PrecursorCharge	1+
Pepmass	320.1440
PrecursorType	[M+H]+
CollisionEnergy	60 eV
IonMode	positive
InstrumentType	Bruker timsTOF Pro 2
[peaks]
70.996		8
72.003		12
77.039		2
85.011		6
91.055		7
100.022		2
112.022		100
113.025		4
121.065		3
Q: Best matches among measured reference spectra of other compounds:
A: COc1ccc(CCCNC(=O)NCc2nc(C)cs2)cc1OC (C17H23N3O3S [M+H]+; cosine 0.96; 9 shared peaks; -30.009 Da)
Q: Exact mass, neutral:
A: 319.1354
Q: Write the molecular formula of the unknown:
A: C16H21N3O2S
Q: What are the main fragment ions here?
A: 121.065 C8H9O+, 112.022 C5H6NS+, 91.055 C7H7+
Q: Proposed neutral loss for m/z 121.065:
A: C8H13N3OS
Q: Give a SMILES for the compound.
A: Cc1ccc(OCC(C)NC(=O)NCc2nc(C)cs2)cc1
